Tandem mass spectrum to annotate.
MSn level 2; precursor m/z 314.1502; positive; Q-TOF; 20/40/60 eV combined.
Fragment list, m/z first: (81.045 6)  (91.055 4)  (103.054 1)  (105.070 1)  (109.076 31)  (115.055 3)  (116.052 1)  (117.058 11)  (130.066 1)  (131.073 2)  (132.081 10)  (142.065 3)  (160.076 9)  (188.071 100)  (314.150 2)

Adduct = [M+H]+
Formula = C17H19N3O3
Smiles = c1(C(=O)OCCCn2cccn2)ccc2c(c1)CCC(=O)N2C
